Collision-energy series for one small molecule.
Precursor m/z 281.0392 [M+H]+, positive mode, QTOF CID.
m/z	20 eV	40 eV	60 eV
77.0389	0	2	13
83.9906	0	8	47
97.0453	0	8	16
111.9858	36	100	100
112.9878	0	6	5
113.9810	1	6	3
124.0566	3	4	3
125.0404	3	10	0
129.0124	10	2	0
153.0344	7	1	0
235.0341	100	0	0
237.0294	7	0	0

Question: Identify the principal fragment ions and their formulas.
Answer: 235.0341 C11H8FN2OS+, 125.0404 C7H6FO+, 97.0453 C6H6F+, 83.9906 C3H2NS+, 77.0389 C6H5+
Question: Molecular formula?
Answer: C12H9FN2O3S
Question: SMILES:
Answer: O=C(NC(C(=O)O)c1ccccc1F)c1cscn1
Question: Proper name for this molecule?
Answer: 2-(2-fluorophenyl)-2-[(1,3-thiazol-4-yl)formamido]acetic acid
